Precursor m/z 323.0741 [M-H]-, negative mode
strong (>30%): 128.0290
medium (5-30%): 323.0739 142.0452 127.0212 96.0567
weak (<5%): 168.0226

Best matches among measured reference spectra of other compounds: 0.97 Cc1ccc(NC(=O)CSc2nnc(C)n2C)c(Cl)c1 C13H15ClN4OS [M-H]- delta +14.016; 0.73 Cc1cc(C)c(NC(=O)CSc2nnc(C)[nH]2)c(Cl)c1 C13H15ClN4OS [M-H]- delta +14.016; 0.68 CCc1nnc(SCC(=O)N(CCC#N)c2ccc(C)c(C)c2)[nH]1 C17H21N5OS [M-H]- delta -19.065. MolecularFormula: C14H17ClN4OS. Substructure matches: amide, thioether, benzene ring, aryl chloride. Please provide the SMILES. Cc1cc(C)c(NC(=O)CSc2nnc(C)n2C)c(Cl)c1. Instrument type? Bruker timsTOF Pro 2. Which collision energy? stepped 20/40/60 eV. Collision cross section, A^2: 174.4.
